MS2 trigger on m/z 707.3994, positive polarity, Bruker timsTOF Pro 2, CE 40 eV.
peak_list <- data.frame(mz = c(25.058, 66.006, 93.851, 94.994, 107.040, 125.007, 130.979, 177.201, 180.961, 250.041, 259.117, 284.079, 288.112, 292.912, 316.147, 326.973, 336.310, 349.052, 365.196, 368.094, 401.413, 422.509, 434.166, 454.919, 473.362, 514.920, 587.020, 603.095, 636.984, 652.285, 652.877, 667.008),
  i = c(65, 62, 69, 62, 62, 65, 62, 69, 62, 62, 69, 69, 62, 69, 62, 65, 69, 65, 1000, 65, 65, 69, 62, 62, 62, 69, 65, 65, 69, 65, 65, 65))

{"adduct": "[2M+Na]+", "formula": "C19H26N4O2", "precursor_ion": "C38H52N8NaO4+", "fragments": "365.196 C19H26N4NaO2+", "rdbe": "9", "smiles": "CN(C)CCn1ccc(C(=O)NC2CC(C)(C)Oc3ccccc32)n1"}
